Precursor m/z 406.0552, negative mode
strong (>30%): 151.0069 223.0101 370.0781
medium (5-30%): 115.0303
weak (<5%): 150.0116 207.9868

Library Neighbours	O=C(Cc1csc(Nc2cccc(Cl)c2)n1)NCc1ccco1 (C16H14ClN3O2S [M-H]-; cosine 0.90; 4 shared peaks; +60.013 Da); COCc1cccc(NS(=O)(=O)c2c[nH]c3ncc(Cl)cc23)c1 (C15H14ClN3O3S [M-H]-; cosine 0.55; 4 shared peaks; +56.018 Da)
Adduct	[M+Cl]-
Formula	C19H18ClN3OS
Neutral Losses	ClH (hydrogen chloride) to 370.0781
Smiles	O=C(Cc1csc(Nc2cccc(Cl)c2)n1)NCCc1ccccc1
Instrument	Orbitrap ID-X, MSn scans merged into one pseudo-MS2
Collision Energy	stepped or merged NCE 15/20/40/60
